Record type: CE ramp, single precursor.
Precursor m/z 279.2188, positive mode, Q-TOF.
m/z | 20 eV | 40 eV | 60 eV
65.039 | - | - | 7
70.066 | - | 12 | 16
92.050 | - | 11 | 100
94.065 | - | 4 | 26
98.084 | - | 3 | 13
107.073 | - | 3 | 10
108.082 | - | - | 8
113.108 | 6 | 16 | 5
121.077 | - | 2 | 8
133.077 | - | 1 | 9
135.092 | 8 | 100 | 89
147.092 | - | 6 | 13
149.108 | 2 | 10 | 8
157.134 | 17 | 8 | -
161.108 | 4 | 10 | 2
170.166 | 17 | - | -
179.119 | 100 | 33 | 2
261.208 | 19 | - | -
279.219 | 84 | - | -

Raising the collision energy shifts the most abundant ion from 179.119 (C10H15N2O+) to 92.050 (C6H6N+).
ADDUCT	[M+H]+
FORMULA	C15H26N4O
SMILES	Cc1cccc(N(C)CC(O)CN2CCN(C)CC2)n1
NAME	1-[methyl(6-methylpyridin-2-yl)amino]-3-(4-methylpiperazin-1-yl)propan-2-ol
